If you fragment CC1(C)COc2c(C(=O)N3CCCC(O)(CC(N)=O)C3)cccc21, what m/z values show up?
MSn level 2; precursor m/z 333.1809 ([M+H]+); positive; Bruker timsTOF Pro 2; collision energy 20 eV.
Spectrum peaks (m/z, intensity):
mz,intensity
82.0655,3
141.1030,45
175.0762,100
298.1443,14
315.1710,23
333.1813,87
Collision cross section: 178.9
